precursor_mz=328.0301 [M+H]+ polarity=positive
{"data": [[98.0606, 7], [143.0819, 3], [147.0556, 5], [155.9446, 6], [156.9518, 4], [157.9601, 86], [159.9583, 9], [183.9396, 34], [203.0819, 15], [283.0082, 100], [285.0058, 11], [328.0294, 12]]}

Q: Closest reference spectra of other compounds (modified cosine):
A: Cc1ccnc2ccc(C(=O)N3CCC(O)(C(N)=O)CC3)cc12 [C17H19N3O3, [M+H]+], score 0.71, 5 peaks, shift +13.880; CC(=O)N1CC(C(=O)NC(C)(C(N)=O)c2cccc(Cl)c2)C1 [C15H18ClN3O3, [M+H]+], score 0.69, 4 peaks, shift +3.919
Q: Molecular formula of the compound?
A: C12H14BrN3O3
Q: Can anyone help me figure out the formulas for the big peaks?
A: 283.0082 C11H12BrN2O2+; 203.0819 C11H11N2O2+; 183.9396 C6H3BrNO+; 157.9601 C5H5BrN+; 98.0606 C5H8NO+
Q: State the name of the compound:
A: 1-(3-bromopyridine-4-carbonyl)-3-hydroxypiperidine-3-carboxamide
Q: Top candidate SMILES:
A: NC(=O)C1(O)CCCN(C(=O)c2ccncc2Br)C1
Q: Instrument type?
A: Bruker timsTOF Pro 2
Q: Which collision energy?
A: 40 eV
Q: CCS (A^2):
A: 165.0
